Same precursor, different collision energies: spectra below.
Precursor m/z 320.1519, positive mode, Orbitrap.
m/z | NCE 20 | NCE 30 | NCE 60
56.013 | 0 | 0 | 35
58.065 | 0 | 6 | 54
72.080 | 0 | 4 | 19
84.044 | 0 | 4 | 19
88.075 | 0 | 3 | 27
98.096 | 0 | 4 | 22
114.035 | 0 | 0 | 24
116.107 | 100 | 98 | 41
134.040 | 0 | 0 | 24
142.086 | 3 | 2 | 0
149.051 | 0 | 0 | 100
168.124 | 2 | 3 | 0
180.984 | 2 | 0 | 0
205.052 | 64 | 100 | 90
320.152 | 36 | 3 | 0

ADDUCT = [M+H]+
FRAGMENTS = 205.052 C9H6FN4O+, 116.107 C6H14NO+, 98.096 C6H12N+, 88.075 C4H10NO+, 84.044 C4H6NO+, 72.080 C4H10N+, 58.065 C3H8N+, 56.013 C2H2NO+
FORMULA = C15H18FN5O2
SMILES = CC1COCCCN1C(=O)Nc1ccn(-c2ncccc2F)n1
